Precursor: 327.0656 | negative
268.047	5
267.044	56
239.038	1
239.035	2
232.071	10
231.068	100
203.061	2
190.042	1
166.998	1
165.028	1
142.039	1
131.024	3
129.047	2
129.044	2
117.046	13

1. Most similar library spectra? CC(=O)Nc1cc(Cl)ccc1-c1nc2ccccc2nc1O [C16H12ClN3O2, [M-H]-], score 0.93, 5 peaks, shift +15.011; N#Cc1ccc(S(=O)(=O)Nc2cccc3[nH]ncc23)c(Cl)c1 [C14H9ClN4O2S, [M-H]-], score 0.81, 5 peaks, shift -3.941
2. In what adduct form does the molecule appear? [M-H]-
3. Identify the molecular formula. C16H13ClN4O2
4. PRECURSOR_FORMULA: C16H12ClN4O2-
5. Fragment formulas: 267.044 C14H8ClN4-, 231.068 C14H7N4-, 117.046 C7H5N2-
6. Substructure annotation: amide; benzene ring; pyrazole; aryl chloride
7. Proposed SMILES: CC(=O)Nc1cc(Cl)ccc1NC(=O)c1cccc2cn[nH]c12
8. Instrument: Bruker timsTOF Pro 2
9. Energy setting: 60 eV
10. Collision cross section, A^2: 170.0
